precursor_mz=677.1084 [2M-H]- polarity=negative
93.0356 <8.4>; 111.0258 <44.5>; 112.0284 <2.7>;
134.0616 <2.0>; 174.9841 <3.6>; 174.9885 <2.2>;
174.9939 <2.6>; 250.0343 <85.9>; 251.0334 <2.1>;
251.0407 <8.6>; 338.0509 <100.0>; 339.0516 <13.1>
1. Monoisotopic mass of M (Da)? 339.0577
2. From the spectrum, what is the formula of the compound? C15H14FNO5S
3. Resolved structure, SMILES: O=C(O)c1cc(F)cc(S(=O)(=O)N(CCO)c2ccccc2)c1
4. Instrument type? Bruker timsTOF Pro 2
5. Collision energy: 40 eV
6. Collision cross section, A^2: 239.4
